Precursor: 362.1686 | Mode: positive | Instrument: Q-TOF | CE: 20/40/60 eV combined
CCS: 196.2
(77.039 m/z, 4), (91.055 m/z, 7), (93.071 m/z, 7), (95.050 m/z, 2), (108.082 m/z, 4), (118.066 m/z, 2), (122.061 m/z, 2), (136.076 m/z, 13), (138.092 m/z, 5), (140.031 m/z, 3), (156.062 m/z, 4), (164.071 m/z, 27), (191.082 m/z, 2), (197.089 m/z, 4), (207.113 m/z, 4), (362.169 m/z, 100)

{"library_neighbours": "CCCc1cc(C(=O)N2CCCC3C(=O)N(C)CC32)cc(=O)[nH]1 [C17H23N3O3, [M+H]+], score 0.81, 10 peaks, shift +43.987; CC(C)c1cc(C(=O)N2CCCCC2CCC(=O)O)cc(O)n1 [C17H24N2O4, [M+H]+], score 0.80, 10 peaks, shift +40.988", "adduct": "[M+H]+", "formula": "C19H21F2N3O2", "groups": "amide, aniline nitrogen, benzene ring, pyridine, piperazine, aryl fluoride", "smiles": "c1c(F)ccc(F)c1N1CCN(C(=O)c2cc(O)nc(C(C)C)c2)CC1", "name": "4-[4-(2,5-difluorophenyl)piperazine-1-carbonyl]-6-(propan-2-yl)pyridin-2-ol"}
